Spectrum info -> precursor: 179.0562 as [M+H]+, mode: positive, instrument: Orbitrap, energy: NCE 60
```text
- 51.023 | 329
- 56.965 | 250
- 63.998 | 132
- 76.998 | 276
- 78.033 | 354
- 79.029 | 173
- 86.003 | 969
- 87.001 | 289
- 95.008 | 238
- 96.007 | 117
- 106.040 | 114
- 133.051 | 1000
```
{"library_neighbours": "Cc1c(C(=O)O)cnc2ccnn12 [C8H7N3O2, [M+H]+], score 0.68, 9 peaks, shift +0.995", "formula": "C7H6N4O2", "smiles": "Cn1ncc2c(C(=O)O)ncnc21", "name": "1-METHYL-1H-PYRAZOLO[3,4-D]PYRIMIDINE-4-CARBOXYLIC ACID"}
